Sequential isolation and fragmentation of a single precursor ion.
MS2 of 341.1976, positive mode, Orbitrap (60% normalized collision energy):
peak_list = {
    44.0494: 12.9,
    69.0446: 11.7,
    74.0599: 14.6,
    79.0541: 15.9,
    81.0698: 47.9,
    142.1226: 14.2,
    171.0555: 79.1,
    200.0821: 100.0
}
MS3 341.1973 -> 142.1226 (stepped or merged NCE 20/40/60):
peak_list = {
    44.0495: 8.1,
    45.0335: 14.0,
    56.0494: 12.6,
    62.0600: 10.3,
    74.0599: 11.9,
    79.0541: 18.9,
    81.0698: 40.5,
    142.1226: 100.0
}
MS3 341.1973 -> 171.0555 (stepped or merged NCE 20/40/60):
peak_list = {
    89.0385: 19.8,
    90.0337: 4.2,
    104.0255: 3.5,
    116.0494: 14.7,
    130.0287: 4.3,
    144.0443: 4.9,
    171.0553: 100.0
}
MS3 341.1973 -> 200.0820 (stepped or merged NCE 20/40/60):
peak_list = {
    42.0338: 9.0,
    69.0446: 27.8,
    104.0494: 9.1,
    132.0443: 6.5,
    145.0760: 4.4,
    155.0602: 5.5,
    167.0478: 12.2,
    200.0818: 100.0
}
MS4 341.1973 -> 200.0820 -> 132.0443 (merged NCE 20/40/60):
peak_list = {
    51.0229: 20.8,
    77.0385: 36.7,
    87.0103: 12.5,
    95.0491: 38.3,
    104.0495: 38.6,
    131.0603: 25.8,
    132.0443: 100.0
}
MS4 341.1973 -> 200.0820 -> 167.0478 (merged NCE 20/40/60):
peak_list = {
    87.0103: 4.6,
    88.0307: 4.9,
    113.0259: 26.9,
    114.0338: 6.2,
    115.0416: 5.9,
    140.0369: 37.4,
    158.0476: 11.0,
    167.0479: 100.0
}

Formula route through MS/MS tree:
C19H25N4O2+ -(C11H9N3O)-> C8H16NO+
C19H25N4O2+ -(C9H18N2O)-> C10H7N2O+
C19H25N4O2+ -(C8H15NO)-> C11H10N3O+ -(CH5O)-> C10H5N3+
Question: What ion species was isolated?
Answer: [M+H]+
Question: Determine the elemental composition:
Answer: C19H24N4O2
Question: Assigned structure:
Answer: N(C(=O)N1CCOC2(CCCC2)C1)c1cn(C)nc1-c1ccccc1
